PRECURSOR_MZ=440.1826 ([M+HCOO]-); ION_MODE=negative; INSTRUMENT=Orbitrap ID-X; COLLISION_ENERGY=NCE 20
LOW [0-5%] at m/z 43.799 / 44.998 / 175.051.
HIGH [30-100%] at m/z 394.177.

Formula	C22H25N3O4
Fragments	394.177 C22H24N3O4-
Rdbe	12
Smiles	CCOc1ccccc1C(=O)N1CCCC1C(=O)Nc1cccc(C(=O)NC)c1
